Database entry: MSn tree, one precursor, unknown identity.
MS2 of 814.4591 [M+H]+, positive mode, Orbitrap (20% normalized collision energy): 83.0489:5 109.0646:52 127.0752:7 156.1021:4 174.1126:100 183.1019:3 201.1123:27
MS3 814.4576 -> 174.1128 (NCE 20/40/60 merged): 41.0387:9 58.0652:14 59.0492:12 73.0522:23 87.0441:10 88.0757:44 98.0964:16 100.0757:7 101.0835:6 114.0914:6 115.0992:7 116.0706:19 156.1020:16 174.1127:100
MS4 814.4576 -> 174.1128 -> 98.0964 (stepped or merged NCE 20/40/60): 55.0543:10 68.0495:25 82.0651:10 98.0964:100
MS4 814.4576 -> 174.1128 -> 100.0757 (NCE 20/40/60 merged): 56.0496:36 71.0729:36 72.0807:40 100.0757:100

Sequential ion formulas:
C41H68NO15+ -(C33H52O12)-> C8H16NO3+ -(C2H4O3)-> C6H12N+
C41H68NO15+ -(C33H52O12)-> C8H16NO3+ -(C3H6O2)-> C5H10NO+
Formula: C41H67NO15
Np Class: Polyketides / Macrolides / Erythromycins
Name: Midecamycin
Smiles: CCC(=O)OC1CC(=O)OC(C)CC=CC=CC(O)C(C)CC(CC=O)C(OC2OC(C)C(OC3CC(C)(O)C(OC(=O)CC)C(C)O3)C(N(C)C)C2O)C1OC
